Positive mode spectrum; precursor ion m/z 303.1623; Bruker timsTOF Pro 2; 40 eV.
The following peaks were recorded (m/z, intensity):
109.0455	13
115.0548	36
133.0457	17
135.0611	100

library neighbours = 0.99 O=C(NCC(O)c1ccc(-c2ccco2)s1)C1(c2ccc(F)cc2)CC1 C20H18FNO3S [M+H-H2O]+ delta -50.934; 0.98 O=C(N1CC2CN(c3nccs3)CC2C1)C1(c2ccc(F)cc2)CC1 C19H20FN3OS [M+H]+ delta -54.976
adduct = [M+H]+
neutral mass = 302.1543
formula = C16H19FN4O
smiles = OC1(Cn2ccnn2)CCN(CC=Cc2ccc(F)cc2)C1
name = 1-[3-(4-fluorophenyl)prop-2-en-1-yl]-3-[(1H-1,2,3-triazol-1-yl)methyl]pyrrolidin-3-ol
